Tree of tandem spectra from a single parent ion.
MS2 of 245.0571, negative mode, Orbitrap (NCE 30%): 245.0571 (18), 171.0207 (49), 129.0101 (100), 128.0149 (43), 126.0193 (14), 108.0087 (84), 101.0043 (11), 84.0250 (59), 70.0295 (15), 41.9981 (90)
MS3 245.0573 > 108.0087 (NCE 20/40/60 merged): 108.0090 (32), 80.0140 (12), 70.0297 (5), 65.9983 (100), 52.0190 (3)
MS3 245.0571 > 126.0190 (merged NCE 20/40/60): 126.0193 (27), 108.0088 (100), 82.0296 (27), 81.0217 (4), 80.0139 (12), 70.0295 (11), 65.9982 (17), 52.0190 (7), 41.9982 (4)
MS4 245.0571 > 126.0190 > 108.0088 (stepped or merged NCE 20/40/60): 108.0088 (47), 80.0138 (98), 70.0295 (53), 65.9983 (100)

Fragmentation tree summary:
C9H10FN2O5- -(C4H8FNO3)-> C5H2NO2-
1. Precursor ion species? [M-H]-
2. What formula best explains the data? C9H11FN2O5
3. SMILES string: CC1OC(n2cc(F)c(=O)[nH]c2=O)C(O)C1O
4. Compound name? doxifluridine
